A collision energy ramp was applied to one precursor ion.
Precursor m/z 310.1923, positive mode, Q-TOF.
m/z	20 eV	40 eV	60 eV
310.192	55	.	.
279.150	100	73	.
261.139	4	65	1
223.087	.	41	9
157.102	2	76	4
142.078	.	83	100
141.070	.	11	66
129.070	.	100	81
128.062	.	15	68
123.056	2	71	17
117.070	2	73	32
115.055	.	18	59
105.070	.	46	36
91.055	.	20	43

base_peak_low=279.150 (C18H19N2O+); base_peak_high=142.078 (C11H10+)
{"adduct": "[M+H]+", "fragments": "279.150 C18H19N2O+; 261.139 C18H17N2+; 223.087 C14H11N2O+; 157.102 C12H13+; 142.078 C11H10+; 141.070 C11H9+; 129.070 C10H9+; 128.062 C10H8+", "formula": "C19H23N3O", "smiles": "CNC(=O)c1cccnc1N1CCc2ccccc2C(C)(C)C1"}
